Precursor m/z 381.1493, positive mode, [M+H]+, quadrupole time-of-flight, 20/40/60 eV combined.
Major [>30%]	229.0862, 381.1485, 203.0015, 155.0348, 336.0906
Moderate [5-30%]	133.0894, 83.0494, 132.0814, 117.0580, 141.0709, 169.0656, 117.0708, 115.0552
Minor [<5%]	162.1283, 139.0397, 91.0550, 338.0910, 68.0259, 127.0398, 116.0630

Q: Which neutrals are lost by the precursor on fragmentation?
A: C2H7N (dimethylamine or ethylamine) to 336.0906
Q: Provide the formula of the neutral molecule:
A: C18H24N2O5S
Q: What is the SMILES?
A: COC(=O)c1cc(S(=O)(=O)NC(C)C(c2ccccc2)N(C)C)c(C)o1
